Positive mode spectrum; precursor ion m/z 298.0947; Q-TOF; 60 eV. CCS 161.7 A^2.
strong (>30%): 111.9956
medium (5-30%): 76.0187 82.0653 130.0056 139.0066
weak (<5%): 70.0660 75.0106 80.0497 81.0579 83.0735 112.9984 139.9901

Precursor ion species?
[M+H]+
Which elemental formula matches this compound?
C13H16ClN3O3
Structural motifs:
amide; methoxy; carbamate; pyridine; piperidine; aryl chloride
What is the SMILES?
COC(=O)N1CCC(NC(=O)c2cc(Cl)ccn2)CC1
